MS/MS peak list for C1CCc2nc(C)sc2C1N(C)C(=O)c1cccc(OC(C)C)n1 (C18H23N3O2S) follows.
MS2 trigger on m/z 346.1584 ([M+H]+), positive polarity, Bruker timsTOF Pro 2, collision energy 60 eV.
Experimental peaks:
Product m/z = 111.0269; 152.0535; 94.0292; 77.0387; 67.0544; 167.0643; 118.0657; 66.0339; 94.0656
Abund = 1.00; 0.80; 0.55; 0.43; 0.16; 0.11; 0.10; 0.10; 0.10
label = C6H7S+; C8H10NS+; C5H4NO+; -; C5H7+; C8H11N2S+; C8H8N+; C4H4N+; C6H8N+
